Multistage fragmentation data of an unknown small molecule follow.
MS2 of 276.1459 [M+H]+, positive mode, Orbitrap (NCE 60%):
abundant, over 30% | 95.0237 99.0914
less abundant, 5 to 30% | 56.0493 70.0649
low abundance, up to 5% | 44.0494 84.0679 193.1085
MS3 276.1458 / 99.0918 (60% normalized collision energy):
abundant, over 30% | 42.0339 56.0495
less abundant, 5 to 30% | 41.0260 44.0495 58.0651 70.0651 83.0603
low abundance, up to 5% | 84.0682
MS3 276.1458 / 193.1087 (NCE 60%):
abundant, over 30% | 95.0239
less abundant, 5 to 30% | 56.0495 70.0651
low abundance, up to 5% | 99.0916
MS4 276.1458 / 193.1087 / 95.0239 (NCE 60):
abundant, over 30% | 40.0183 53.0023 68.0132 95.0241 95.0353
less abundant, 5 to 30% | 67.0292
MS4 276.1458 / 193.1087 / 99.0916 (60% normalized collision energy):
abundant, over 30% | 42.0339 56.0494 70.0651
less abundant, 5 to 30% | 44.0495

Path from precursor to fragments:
C13H18N5O2+, minus C8H7N3O2 gives C5H11N2+
C13H18N5O2+, minus C4H5NO gives C9H13N4O+, minus C5H10N2 gives C4H3N2O+
C13H18N5O2+, minus C4H5NO gives C9H13N4O+, minus C4H2N2O gives C5H11N2+
Q: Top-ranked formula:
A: C13H17N5O2
Q: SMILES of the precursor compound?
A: Cc1cc(CN2CCN(C(=O)c3cn[nH]c3)CC2)no1
